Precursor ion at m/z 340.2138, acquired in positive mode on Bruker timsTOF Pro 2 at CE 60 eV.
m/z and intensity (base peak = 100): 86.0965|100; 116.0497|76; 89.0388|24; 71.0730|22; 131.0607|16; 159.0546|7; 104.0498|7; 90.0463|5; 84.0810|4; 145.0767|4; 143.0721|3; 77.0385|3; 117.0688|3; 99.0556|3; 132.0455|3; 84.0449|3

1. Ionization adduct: [M+H]+
2. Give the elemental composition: C19H25N5O
3. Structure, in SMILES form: CCC(c1nc(-c2cccc(Cn3nc(C)cc3C)c2)no1)N(C)C
